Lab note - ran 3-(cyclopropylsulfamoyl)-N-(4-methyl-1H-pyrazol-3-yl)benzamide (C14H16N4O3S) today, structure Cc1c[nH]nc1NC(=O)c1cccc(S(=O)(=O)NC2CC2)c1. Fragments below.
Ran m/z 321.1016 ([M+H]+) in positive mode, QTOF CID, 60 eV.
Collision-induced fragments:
**s, 30-100%** 76.0312 [C6H4+], 102.0364, 104.0261, 115.0546, 155.0606, 182.0716 [C11H8N3+], 183.0791
**m, 5-30%** 103.0420 [C7H5N+], 117.0577, 124.0510 [C5H6N3O+], 129.0508
